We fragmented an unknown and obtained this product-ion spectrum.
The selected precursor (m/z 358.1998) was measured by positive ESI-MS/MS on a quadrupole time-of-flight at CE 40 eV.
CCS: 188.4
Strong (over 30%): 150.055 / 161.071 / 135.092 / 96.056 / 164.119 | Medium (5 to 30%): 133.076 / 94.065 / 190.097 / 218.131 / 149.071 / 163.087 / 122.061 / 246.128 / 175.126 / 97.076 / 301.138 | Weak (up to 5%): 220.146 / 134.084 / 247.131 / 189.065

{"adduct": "[M+H]+", "formula": "C17H23N7O2", "smiles": "C(=O)(NCc1ncn(C)n1)C1CC(=O)N(C2CC2)C1c1cnn(C)c1C"}
